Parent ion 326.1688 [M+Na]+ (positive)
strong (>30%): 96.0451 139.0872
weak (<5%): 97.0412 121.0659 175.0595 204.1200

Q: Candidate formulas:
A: C14H21N7O (-3.9 ppm), C13H25F4NO2 (-8.5 ppm), C13H26ClN5O (-9.9 ppm); 15 CHNOPSFCl formulas within 10 ppm
Q: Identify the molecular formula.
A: C14H21N7O
Q: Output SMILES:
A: CCNCc1cn(C2CCCN(c3cnn(C)c3)C2=O)nn1
Q: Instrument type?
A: Bruker timsTOF Pro 2
Q: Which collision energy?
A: 40 eV
Q: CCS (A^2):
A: 177.4
